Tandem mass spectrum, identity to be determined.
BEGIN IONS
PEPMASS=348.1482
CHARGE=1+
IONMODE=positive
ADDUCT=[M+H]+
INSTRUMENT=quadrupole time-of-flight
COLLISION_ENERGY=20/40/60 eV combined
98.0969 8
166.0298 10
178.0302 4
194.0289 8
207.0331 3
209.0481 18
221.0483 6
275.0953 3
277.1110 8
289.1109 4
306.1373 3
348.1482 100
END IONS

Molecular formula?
C18H22ClN3O2
Annotated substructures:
amide; methoxy; aniline nitrogen; benzene ring; pyridine; piperidine; aryl chloride
SMILES:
COc1ccc2ncc(Cl)c(N3CCCC(CNC(C)=O)C3)c2c1
